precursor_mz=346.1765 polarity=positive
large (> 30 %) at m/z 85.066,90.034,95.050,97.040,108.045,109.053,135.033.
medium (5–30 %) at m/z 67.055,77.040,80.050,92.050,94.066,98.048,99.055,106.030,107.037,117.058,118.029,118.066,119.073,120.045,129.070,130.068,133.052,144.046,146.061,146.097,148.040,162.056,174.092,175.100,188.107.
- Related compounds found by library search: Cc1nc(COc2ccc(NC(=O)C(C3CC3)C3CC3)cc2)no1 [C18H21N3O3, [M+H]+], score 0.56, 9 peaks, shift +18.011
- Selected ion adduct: [M+H]+
- What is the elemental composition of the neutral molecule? C18H23N3O4
- State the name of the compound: 1-ethoxy-N-{4-[(3-methyl-1,2,4-oxadiazol-5-yl)methoxy]phenyl}cyclopentane-1-carboxamide
- SMILES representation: CCOC1(C(=O)Nc2ccc(OCc3nc(C)no3)cc2)CCCC1
- Instrument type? Bruker timsTOF Pro 2
- Energy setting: 60 eV
- Collision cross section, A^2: 191.4
